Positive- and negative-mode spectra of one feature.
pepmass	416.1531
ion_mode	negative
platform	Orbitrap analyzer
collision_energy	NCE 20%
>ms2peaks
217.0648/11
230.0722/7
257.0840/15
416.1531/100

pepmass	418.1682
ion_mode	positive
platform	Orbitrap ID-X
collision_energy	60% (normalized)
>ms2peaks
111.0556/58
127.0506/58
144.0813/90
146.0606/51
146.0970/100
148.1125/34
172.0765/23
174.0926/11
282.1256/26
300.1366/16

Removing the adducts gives 417.1604 from 416.1531 as [M-H]-, 417.1609 from 418.1682 as [M+H]+.
formula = C23H20FN5O2
fragments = from the [M+H]+ precursor, 148.1125 C10H14N+, 146.0970 C10H12N+, 144.0813 C10H10N+
smiles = Cc1nc(-c2noc(-c3ccc(F)cc3)n2)cn1CC(=O)Nc1ccc2c(c1)CCC2
